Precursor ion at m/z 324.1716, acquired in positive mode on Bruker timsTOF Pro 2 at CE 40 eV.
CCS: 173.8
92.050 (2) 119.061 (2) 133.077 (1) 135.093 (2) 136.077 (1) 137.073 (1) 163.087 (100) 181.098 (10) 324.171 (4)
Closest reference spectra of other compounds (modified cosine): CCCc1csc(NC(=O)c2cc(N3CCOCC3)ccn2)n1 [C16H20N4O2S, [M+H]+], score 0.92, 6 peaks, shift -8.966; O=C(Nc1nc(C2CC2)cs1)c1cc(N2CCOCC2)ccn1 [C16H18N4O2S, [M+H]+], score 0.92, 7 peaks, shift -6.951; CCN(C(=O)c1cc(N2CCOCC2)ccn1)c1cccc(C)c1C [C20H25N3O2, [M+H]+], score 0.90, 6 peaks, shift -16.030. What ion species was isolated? [M+H]+. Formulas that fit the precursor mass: C14H24F3N3S (+0.1 ppm), C19H21N3O2 (+2.9 ppm), C13H23F2N3O4 (-4.1 ppm), C15H27ClFNO3 (-6.3 ppm); 28 CHNOPSFCl formulas within 10 ppm. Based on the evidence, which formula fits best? C19H21N3O2. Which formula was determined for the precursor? C19H22N3O2+. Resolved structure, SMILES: N1(c2ccnc(C(=O)N3CCCc4ccccc43)c2)CCOCC1.
